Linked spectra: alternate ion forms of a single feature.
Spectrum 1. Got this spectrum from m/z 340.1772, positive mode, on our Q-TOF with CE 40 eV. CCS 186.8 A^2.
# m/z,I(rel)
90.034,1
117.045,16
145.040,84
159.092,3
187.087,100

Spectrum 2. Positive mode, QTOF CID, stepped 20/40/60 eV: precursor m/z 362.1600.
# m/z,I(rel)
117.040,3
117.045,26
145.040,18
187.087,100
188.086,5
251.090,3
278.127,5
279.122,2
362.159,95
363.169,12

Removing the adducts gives 339.1699 from 340.1772 as [M+H]+, 339.1708 from 362.1600 as [M+Na]+.
Formula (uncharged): C18H21N5O2
Label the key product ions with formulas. from the [M+Na]+ precursor, 278.127 C15H17N3NaO+; 187.087 C11H11N2O+; 145.040 C8H5N2O+; 117.045 C7H5N2+
Structure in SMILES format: Cc1nc(C2CCCN2C(=O)c2ccc3c(c2)ncn3C(C)C)no1
